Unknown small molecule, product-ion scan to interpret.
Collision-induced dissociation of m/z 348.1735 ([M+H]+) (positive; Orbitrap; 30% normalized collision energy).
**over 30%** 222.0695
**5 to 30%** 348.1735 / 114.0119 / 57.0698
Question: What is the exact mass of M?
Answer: 347.1667
Question: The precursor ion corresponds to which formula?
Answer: C18H26N3O2S+
Question: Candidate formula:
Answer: C18H25N3O2S
Question: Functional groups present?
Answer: amide, methoxy, benzene ring
Question: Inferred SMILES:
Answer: CCCCC(CC)C(=O)Nc1nnc(Cc2ccc(OC)cc2)s1
Question: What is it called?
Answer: 2-ethyl-N-[5-(4-methoxybenzyl)-1,3,4-thiadiazol-2-yl]hexanamide
